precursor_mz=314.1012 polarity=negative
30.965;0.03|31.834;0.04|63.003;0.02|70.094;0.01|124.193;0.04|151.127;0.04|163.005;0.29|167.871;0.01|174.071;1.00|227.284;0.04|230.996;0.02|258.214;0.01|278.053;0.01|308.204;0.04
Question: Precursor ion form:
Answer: [M-H]-
Question: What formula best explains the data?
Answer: C15H16F3NO3
Question: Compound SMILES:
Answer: COc1ccc2c(c1)C1(CCO2)CC1C(=O)NCC(F)(F)F
Question: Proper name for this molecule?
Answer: (2'S,4R)-6-methoxy-N-(2,2,2-trifluoroethyl)-2,3-dihydrospiro[1-benzopyran-4,1'-cyclopropane]-2'-carboxamide
Question: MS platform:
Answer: Bruker timsTOF Pro 2
Question: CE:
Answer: 40 eV
Question: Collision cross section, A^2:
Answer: 176.9
